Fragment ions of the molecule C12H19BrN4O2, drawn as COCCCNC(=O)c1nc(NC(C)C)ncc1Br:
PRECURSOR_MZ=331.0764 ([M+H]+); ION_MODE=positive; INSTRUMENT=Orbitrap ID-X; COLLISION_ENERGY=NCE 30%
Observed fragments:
299.0504 [100][C11H16BrN4O+] 271.0189 [99][C9H12BrN4O+] 260.0030 [43][C8H11BrN3O2+] 257.0032 [28][C8H10BrN4O+] 241.0084 [14][C8H10BrN4+] 228.9721 [30][C6H6BrN4O+] 213.9974 [46][C7H9BrN3+] 171.9505 [37][C4H3BrN3+]
